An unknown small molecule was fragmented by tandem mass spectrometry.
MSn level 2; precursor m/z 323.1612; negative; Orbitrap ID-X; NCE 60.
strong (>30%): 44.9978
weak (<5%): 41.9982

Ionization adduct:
[M+HCOO]-
Molecular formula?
C15H22N2O3
Any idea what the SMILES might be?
CCOC(=O)NCCCC(=O)NCCc1ccccc1
Substance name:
santacruzamate A
